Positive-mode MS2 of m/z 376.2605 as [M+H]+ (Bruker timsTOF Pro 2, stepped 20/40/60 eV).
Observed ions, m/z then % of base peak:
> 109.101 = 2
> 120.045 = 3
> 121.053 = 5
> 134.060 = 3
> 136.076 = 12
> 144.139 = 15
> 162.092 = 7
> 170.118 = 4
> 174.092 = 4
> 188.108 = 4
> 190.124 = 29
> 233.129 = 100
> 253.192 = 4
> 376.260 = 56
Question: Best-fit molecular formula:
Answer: C21H33N3O3
Question: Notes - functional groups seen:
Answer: alcohol, methoxy, aniline nitrogen, urea, benzene ring, piperidine, pyrrolidine
Question: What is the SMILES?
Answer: CCCC1(CO)CCN(C(=O)NC2CCN(c3ccccc3OC)CC2)C1
